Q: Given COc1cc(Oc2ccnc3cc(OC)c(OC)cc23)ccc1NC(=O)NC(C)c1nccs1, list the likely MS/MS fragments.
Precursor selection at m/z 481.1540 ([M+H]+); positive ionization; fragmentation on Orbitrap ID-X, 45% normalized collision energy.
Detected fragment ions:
112.0210 / 53 <C5H6NS+>, 129.0476 / 7 <C5H9N2S+>, 155.0269 / 3 <C6H7N2OS+>, 312.1107 / 12 <C17H16N2O4+>, 327.1339 / 17 <C18H19N2O4+>, 338.0896 / 19 <C18H14N2O5+>, 353.1129 / 100 <C19H17N2O5+>
